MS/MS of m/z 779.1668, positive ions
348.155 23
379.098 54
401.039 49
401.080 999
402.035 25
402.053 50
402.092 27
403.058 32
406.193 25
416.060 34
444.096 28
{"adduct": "[2M+Na]+", "formula": "C17H18N2O6S", "precursor_ion": "C34H36N4NaO12S2+", "instrument": "Bruker timsTOF Pro 2", "collision_energy": "40 eV"}
